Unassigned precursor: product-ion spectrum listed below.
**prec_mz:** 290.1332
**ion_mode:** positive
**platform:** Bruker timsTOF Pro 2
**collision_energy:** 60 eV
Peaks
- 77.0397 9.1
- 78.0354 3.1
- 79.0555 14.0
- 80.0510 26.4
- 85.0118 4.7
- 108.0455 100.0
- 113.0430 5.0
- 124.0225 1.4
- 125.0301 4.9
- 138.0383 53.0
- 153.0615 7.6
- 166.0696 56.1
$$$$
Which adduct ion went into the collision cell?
[M+H]+
What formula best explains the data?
C15H19N3OS
Proposed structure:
Cn1cccc1C(=O)NCCc1nc2c(s1)CCCC2
